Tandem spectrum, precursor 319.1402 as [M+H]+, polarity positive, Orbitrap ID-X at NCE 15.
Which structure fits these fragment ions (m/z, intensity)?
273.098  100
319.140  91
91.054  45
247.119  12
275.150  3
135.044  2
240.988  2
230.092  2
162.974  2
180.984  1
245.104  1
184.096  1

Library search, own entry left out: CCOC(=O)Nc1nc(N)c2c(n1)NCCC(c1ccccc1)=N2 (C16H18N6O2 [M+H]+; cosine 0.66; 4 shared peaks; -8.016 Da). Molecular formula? C15H18N4O4. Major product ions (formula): 273.098 C13H13N4O3+; 247.119 C12H15N4O2+; 91.054 C7H7+. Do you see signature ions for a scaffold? 91.054 = benzyl/tropylium. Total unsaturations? 9. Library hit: ethyl 6-amino-1-benzyl-2,4-dioxo-1,2,3,4-tetrahydro-5-pyrimidinyl(methyl)carbamate. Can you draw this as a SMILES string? CCOC(=O)N(C)c1c(N)n(Cc2ccccc2)c(=O)[nH]c1=O.
